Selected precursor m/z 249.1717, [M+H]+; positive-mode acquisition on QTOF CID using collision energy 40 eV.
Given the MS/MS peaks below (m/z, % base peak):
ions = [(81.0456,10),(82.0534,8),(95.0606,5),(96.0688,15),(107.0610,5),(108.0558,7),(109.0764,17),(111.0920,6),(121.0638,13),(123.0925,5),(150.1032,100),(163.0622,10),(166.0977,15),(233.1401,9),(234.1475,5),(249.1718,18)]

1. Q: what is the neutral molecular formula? C13H20N4O
2. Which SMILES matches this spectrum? CCCc1nccn1Cc1noc(C(C)(C)C)n1
